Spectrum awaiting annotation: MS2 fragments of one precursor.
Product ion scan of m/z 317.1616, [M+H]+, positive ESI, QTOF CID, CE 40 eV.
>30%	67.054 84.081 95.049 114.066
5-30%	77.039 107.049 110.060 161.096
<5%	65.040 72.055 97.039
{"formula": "C16H20N4O3", "smiles": "Cc1nc(CNC(=O)NC2CCCC2Oc2ccccc2)no1"}
